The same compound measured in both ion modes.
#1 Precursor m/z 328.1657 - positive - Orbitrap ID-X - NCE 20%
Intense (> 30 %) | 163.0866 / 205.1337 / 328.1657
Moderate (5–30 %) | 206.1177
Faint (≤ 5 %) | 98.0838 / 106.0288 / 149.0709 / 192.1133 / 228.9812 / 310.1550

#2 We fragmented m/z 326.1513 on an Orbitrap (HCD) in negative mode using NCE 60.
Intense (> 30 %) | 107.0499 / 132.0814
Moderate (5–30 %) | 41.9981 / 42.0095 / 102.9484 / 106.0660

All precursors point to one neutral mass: 327.1584 from 328.1657 as [M+H]+; 327.1586 from 326.1513 as [M-H]-.
What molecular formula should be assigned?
C18H21N3O3
Interpreted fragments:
from the [M+H]+ precursor, 206.1177 C12H16NO2+; 205.1337 C12H17N2O+; 163.0866 C9H11N2O+
Name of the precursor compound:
N-[3-(2-p-Tolyloxy-acetylamino)-propyl]-nicotinamide
Output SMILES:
Cc1ccc(OCC(=O)NCCCNC(=O)c2cccnc2)cc1
